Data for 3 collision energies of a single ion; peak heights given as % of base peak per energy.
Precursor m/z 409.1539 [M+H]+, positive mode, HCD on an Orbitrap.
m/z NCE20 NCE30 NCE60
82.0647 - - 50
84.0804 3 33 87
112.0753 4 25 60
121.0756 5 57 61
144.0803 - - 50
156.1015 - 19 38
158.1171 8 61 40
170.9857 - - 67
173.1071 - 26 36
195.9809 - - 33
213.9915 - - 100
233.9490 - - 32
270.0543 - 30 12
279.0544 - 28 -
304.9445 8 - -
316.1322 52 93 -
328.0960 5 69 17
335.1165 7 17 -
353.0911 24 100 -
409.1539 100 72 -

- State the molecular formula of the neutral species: C18H24N4O5S
- SMILES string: CCCCn1c(=O)[nH]c2c(C(=O)N3CCC(C(=O)OCC)CC3)snc2c1=O
